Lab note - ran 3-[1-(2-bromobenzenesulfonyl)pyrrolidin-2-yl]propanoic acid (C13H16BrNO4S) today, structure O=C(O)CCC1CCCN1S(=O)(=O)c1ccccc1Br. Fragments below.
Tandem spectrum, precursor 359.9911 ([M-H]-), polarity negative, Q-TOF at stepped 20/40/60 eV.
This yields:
{"MZ": [78.919,218.911,233.922,316.001,359.991],
 "int": [78,4,23,36,100]}
Ion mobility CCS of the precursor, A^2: 168.7
